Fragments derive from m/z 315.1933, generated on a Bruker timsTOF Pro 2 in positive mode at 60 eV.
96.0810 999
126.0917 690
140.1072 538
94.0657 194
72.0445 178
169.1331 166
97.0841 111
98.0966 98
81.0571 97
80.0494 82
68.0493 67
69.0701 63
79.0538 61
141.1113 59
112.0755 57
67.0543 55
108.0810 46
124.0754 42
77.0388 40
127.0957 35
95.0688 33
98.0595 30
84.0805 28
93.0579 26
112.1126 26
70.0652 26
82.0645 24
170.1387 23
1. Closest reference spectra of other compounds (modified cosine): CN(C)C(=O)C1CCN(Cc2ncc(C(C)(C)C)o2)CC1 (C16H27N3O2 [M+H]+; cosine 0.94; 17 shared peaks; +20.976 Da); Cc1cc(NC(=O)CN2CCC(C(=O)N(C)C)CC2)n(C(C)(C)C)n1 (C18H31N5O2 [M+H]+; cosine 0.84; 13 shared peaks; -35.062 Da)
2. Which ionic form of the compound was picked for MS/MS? [M+H]+
3. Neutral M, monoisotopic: 314.1855
4. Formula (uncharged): C16H22N6O
5. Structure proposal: CCNC(=O)C1CCN(Cc2nnnn2-c2ccccc2)CC1
